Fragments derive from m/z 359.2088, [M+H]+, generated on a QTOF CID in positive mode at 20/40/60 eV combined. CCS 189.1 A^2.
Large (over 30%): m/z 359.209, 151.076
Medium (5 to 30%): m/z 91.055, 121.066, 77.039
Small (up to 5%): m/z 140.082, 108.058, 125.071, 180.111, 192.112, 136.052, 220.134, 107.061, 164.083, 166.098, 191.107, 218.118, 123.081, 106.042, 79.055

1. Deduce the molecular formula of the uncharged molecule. C19H26N4O3
2. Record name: [4-({1-[(3,5-dimethoxyphenyl)methyl]pyrrolidin-3-yl}amino)-6-methylpyrimidin-2-yl]methanol
3. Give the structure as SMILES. COc1cc(CN2CCC(Nc3cc(C)nc(CO)n3)C2)cc(OC)c1
